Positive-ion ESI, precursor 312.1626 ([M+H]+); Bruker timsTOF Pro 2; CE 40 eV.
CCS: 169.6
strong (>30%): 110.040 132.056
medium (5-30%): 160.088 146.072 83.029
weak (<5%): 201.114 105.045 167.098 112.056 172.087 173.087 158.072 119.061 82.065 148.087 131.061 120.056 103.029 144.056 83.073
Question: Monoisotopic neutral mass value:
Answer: 311.1546
Question: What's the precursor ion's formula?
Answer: C17H19FN5+
Question: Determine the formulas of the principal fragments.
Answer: 160.088 C9H10N3+, 132.056 C7H6N3+, 110.040 C6H5FN+
Question: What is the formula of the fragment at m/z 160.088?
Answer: C9H10N3+
Question: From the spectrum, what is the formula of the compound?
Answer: C17H18FN5
Question: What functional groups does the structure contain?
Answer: tertiary amine; aniline nitrogen; nitrile; pyridine; aryl fluoride
Question: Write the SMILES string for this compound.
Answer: N#Cc1cccnc1N1CCCN(Cc2ccc(F)nc2)CC1
